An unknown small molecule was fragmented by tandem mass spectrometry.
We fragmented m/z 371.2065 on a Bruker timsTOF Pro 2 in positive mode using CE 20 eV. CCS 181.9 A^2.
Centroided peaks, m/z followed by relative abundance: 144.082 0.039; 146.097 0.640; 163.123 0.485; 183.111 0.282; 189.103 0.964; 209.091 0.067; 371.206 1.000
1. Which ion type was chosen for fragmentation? [M+H]+
2. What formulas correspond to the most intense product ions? 209.091 C8H12F3N2O+, 189.103 C11H13N2O+, 183.111 C7H14F3N2+, 163.123 C10H15N2+, 146.097 C10H12N+
3. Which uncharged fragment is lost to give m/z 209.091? C10H14N2
4. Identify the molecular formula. C18H25F3N4O
5. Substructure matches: tertiary amine, urea, benzene ring, pyrrolidine, trifluoromethyl
6. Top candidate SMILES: CN1Cc2ccccc2C(NC(=O)NCC2CCN(CC(F)(F)F)C2)C1
